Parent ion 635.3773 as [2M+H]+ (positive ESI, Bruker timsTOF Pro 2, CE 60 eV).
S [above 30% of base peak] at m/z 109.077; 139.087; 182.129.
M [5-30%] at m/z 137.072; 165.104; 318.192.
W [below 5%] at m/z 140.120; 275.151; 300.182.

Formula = C16H23N5O2
Groups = amide; piperidine; pyrazole
Smiles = O=C(Cc1c(C)n[nH]c1C)N1CCCC(c2nnc(C)o2)C1C
